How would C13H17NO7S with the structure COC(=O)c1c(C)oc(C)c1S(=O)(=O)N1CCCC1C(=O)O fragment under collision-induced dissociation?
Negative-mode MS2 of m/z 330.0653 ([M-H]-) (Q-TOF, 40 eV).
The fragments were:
- major (> 30 %): 114.0564 [C5H8NO2-] 153.0557 [C8H9O3-]
- moderate (5–30 %): 79.0182 [C5H3O-] 93.0356 [C6H5O-]
CCS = 177.3
